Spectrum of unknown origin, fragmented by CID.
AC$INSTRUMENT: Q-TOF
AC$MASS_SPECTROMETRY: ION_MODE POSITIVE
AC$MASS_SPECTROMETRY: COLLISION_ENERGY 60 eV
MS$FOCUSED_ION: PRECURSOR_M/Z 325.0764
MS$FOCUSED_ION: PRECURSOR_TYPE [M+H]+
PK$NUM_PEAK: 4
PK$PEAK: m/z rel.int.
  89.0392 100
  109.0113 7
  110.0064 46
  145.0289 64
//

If [M+H]+ is correct, the neutral compound is 325.0764 - 1.0073 = 324.0691 Da.
Formula: C16H12N4O2S, +3.2 ppm, RDBE 13 (one of 92 candidates at 10 ppm).
Proposed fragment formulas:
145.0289 C9H5O2+, loss of C7H8N4S
89.0392 C7H5+, loss of C9H8N4O2S
Structural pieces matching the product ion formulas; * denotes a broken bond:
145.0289 *C(=O)c1cc2ccccc2o1
Taken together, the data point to [nH]1nc(-c2cccs2)nc1CNC(=O)c1cc2ccccc2o1 (C16H12N4O2S).
